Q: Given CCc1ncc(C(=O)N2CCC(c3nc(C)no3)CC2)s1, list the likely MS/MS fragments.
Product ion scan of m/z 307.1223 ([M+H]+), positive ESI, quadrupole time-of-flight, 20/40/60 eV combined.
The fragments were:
{"msms": [[83.024, 19, "C3H3N2O+"], [112.022, 72, "C5H6NS+"], [114.018, 4], [140.017, 100, "C6H6NOS+"], [169.044, 3, "C7H9N2OS+"], [194.093, 5, "C9H12N3O2+"], [307.123, 79, "C14H19N4O2S+"]]}
CCS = 177.0
